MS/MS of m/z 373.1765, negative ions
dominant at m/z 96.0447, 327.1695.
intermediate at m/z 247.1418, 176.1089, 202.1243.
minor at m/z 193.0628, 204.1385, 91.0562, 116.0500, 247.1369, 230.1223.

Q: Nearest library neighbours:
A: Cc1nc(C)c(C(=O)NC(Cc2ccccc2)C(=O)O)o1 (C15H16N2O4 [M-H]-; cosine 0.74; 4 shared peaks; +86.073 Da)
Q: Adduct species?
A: [M+HCOO]-
Q: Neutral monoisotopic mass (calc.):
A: 328.1787
Q: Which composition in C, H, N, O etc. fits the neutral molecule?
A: C19H24N2O3
Q: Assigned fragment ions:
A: 327.1695 C19H23N2O3-; 204.1385 C13H18NO-; 202.1243 C13H16NO-; 193.0628 C9H9N2O3-; 176.1089 C11H14NO-; 96.0447 C5H6NO-; 91.0562 C7H7-
Q: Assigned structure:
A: CC(C)Cc1ccccc1C(=O)NC(C)C(=O)NCc1ccco1
Q: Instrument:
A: Bruker timsTOF Pro 2
Q: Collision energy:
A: 40 eV
Q: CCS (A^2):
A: 188.8
